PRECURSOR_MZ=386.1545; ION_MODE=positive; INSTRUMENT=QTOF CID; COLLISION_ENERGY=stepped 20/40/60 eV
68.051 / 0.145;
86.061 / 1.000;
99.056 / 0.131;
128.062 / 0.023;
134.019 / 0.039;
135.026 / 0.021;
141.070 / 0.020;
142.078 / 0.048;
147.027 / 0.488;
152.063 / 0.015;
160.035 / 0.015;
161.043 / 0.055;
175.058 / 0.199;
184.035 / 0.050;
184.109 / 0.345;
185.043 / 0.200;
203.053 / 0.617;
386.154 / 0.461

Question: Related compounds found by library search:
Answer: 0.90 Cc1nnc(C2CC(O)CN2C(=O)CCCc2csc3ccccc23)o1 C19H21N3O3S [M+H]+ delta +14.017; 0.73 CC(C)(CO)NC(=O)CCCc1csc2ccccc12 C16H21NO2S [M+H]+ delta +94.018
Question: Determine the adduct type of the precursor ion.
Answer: [M+H]+
Question: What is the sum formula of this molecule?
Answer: C20H23N3O3S
Question: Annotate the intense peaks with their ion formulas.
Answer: 203.053 C12H11OS+; 185.043 C12H9S+; 184.109 C8H14N3O2+; 175.058 C11H11S+; 147.027 C9H7S+; 99.056 C4H7N2O+; 86.061 C4H8NO+; 68.051 C4H6N+
Question: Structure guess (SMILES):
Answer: CCc1nnc(C2CC(O)CN2C(=O)CCCc2csc3ccccc23)o1
